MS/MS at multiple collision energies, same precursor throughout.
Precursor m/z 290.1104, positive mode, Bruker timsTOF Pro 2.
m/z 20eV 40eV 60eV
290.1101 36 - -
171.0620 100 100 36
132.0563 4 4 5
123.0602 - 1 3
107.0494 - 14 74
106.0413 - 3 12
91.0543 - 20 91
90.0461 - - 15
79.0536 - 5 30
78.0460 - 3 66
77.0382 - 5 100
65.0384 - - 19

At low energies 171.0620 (C9H9F2O+) dominates the spectrum; 77.0382 (C6H5+) does so at high energies.
ADDUCT	[M+H]+
FRAGMENTS	171.0620 C9H9F2O+; 107.0494 C7H7O+; 91.0543 C7H7+; 79.0536 C6H7+; 77.0382 C6H5+; 65.0384 C5H5+
FORMULA	C15H13F2N3O
SMILES	N#Cc1ccnc(NCc2cccc(OCC(F)F)c2)c1
NAME	2-({[3-(2,2-difluoroethoxy)phenyl]methyl}amino)pyridine-4-carbonitrile
